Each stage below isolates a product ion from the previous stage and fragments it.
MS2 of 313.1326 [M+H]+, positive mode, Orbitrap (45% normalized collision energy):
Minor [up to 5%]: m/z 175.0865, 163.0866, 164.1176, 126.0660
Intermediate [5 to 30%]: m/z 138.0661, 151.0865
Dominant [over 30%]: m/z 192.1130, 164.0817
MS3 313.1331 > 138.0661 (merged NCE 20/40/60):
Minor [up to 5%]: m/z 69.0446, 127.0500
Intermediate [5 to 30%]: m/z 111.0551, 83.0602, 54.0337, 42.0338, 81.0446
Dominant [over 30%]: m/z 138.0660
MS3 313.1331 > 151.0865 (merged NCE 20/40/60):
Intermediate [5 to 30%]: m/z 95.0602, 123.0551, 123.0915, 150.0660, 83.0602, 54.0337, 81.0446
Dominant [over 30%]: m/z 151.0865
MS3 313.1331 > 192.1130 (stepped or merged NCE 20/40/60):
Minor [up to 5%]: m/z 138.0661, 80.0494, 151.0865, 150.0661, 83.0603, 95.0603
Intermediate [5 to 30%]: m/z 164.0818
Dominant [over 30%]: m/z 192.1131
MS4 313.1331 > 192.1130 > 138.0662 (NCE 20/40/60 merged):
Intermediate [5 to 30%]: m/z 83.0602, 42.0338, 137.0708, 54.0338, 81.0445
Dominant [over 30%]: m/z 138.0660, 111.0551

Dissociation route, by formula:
C13H21N4O3S+ -(C7H13NO2S)-> C6H8N3O+
C13H21N4O3S+ -(C5H10N2O2S)-> C8H11N2O+
C13H21N4O3S+ -(C3H7NO2S)-> C10H14N3O+ -(C4H6)-> C6H8N3O+
1. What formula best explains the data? C13H20N4O3S
2. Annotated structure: c1cnc(N2CCCC(NS(=O)(=O)C3CC3)C2)c(=O)n1C
